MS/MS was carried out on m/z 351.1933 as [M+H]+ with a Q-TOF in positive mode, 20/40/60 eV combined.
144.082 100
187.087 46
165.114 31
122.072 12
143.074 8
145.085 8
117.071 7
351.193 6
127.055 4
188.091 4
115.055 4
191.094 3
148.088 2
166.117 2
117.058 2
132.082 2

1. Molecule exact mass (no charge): 350.1855
2. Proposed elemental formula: C19H22N6O
3. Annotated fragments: 187.087 C11H11N2O+, 165.114 C8H13N4+, 144.082 C10H10N+
4. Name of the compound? N-[2-(1H-indol-2-yl)ethyl]-4-(pyrazin-2-yl)piperazine-1-carboxamide
5. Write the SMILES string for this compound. O=C(NCCc1cc2ccccc2[nH]1)N1CCN(c2cnccn2)CC1
